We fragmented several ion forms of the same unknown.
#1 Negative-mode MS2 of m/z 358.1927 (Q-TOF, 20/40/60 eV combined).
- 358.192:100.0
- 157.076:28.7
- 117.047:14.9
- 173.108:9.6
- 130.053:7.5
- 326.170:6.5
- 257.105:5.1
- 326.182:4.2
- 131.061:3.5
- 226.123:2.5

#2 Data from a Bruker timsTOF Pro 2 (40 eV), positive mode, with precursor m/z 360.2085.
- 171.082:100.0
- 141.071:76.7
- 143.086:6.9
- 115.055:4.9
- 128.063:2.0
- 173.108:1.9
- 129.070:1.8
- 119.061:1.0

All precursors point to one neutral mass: 359.2000 from 358.1927 as [M-H]-, 359.2012 from 360.2085 as [M+H]+.
So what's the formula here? C23H25N3O. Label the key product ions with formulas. from the [M-H]- precursor, 173.108 C11H13N2-; 157.076 C10H9N2-; 131.061 C8H7N2-; 130.053 C8H6N2-; 117.047 C7H5N2-. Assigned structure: COc1ccc2ccccc2c1CNC(c1nc2ccccc2[nH]1)C(C)C.
